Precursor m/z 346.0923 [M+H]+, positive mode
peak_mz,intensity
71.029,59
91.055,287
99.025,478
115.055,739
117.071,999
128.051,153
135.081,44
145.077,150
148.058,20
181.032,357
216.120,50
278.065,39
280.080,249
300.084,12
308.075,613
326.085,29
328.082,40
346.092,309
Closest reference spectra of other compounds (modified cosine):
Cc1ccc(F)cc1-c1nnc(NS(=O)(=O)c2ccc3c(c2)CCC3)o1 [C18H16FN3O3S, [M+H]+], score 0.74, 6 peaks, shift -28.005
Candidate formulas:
C15H17F2NO4S (+1.1 ppm), C13H19F4NOS2 (+1.8 ppm), C12H24ClNO4S2 (+4.3 ppm), C11H20ClNO9 (+6.9 ppm), C17H16ClN3O3 (-8.7 ppm); 83 CHNOPSFCl formulas within 10 ppm
Best-fit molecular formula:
C15H17F2NO4S
Losses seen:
H2O (water) to 328.082
Structure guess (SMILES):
OC(=O)C1CN(S(=O)(=O)c2ccc3c(c2)CCC3)CCC1(F)F
Instrument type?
Bruker timsTOF Pro 2
Which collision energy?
stepped 20/40/60 eV
CCS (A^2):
171.2
